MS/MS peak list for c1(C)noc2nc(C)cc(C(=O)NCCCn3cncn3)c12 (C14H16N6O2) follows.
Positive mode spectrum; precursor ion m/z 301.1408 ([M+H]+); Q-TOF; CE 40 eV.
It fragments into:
68.0488 5 C4H6N+
78.0339 3
84.0555 12 C3H6N3+
100.0763 9
106.0295 11
110.0710 9 C5H8N3+
147.0559 32 C8H7N2O+
161.0331 2 C8H5N2O2+
175.0505 100 C9H7N2O2+
177.0669 6 C9H9N2O2+
204.0784 8 C10H10N3O2+
232.1068 11 C12H14N3O2+
CCS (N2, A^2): 177.6
